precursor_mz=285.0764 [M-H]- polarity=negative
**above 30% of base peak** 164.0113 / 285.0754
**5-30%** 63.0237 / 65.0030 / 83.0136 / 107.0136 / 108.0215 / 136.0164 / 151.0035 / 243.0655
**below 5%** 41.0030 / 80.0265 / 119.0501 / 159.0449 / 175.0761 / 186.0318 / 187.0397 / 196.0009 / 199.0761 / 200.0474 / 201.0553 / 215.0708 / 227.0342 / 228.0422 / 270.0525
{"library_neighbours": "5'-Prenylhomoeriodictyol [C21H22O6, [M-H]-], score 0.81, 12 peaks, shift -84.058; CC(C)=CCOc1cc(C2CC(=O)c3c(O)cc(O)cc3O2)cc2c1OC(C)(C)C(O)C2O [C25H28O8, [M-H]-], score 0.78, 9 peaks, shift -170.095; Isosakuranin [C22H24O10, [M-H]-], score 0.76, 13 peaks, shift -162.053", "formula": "C16H14O5", "fragments": "164.0113 C8H4O4-, 136.0164 C7H4O3-, 108.0215 C6H4O2-", "class": "Phenylpropanoids and polyketides > Flavonoids > O-methylated flavonoids", "np_class": "Shikimates and Phenylpropanoids / Flavonoids / Flavanones", "smiles": "COc1ccc(C2CC(=O)c3c(O)cc(O)cc3O2)cc1", "name": "Isosakuranetin", "reported_from": "Chromolaena odorata, Artemisia campestris, Populus tremuloides, Populus grandidentata and others", "instrument": "Orbitrap ID-X", "collision_energy": "stepped or merged NCE 20/45/60"}
